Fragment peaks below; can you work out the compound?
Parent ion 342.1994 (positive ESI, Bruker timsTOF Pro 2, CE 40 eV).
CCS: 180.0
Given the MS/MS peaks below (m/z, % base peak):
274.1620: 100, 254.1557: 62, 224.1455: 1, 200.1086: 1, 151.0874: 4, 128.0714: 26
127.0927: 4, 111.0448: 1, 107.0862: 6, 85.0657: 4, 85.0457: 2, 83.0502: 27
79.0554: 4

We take [M+H]+, so the intact neutral weighs 342.1994 - 1.0073 = 341.1921 Da.
Of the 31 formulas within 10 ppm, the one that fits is C17H25F2N3O2 (+1.9 ppm, RDBE 6).
What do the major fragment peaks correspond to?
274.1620 C14H22F2NO2+, loss of C3H4N2
254.1557 C14H21FNO2+, loss of C3H5FN2
128.0714 C6H10NO2+, loss of C11H16F2N2
127.0927 C8H12F+, loss of C9H14FN3O2
85.0657 C5H9O+, loss of C12H17F2N3O
83.0502 C5H7O+, loss of C12H19F2N3O
Parts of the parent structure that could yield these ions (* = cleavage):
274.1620 *CC1CCOC1C(=O)NCCC1CCC(F)(F)CC1
85.0657 *CC1CCOC1*
83.0502 *CC1CCOC1*
Answer: C17H25F2N3O2, O=C(NCCC1CCC(F)(F)CC1)C1OCCC1Cn1cccn1
